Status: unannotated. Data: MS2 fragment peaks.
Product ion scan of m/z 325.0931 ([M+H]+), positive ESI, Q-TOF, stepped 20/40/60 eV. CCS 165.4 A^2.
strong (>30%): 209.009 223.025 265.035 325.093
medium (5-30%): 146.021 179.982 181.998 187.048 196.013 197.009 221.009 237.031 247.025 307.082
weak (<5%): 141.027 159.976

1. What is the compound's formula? C13H16ClF3N2O2
2. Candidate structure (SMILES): CC(O)CC1COCCN1c1ncc(C(F)(F)F)cc1Cl
